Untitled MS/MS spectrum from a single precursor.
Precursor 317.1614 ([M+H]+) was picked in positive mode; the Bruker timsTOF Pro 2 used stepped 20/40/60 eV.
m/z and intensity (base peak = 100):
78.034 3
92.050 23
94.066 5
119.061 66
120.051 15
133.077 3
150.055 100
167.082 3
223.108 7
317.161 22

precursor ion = C16H21N4O3+
fragments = 223.108 C11H15N2O3+, 167.082 C8H11N2O2+, 150.055 C8H8NO2+, 133.077 C8H9N2+, 119.061 C7H7N2+, 94.066 C6H8N+, 92.050 C6H6N+, 78.034 C5H4N+
formula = C16H20N4O3
rdbe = 9
smiles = COc1nc(C)ccc1C(=O)N1CC(OC)CC1c1ncc[nH]1
name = 3-[(4R)-2-(1H-imidazol-2-yl)-4-methoxypyrrolidine-1-carbonyl]-2-methoxy-6-methylpyridine
